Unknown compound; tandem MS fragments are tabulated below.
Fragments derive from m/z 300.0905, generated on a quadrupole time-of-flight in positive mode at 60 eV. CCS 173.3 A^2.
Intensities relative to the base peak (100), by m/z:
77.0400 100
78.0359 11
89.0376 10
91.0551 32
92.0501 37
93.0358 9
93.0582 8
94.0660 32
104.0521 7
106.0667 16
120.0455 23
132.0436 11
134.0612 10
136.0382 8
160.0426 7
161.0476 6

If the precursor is [M+H]+, then M = 300.0905 - 1.0073 = 299.0832 Da.
Mass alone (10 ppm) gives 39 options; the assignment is C13H17NO5S, error +1.6 ppm, RDBE 6.
My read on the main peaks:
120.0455 C7H6NO+, loss of C6H12O4S
106.0667 C7H8N+, loss of C6H10O5S
94.0660 C6H8N+, loss of C7H10O5S
92.0501 C6H6N+, loss of C7H12O5S
77.0400 C6H5+, loss of C7H13NO5S; phenyl
Bond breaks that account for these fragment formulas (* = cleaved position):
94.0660 *Nc1cccc(*)c1
92.0501 *Nc1cccc(*)c1
77.0400 *c1cccc(*)c1
The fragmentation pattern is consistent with CC(C)(C)S(=O)(=O)CC(=O)Nc1cccc(C(=O)O)c1, formula C13H17NO5S.
